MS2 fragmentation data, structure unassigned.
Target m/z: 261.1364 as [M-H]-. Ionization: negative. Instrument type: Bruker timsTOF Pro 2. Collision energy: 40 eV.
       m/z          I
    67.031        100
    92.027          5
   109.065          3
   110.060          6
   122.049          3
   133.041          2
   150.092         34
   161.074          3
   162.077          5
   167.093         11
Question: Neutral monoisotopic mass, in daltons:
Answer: 262.1430
Question: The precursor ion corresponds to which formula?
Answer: C13H17N4O2-
Question: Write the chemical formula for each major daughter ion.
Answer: 167.093 C7H11N4O-, 150.092 C9H12NO-, 67.031 C3H3N2-
Question: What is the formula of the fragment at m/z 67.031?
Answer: C3H3N2-
Question: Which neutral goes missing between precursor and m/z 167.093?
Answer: C6H6O
Question: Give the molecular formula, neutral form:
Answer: C13H18N4O2
Question: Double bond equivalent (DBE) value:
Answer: 7
Question: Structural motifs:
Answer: amide, pyrazole
Question: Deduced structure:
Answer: CC(Cn1cccn1)(NC(=O)C1CC=CC1)C(N)=O
